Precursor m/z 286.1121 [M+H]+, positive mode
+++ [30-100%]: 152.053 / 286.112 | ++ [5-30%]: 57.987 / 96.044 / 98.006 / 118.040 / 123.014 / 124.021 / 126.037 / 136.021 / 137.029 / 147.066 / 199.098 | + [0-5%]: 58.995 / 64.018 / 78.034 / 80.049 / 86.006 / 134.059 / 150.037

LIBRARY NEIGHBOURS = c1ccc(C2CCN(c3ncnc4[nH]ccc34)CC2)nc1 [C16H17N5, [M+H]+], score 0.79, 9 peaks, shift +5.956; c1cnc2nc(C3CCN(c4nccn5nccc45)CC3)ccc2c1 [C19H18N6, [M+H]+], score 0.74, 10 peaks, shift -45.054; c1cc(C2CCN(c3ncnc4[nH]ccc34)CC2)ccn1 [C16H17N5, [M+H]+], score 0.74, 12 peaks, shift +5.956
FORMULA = C14H15N5S
PRECURSOR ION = C14H16N5S+
GROUPS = piperidine; thiazole; pyrimidine
SMILES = c1csc(C2CCN(c3ncnc4[nH]ccc34)CC2)n1
INSTRUMENT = Orbitrap ID-X, MSn scans merged into one pseudo-MS2
COLLISION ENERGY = stepped or merged NCE 20/40/60
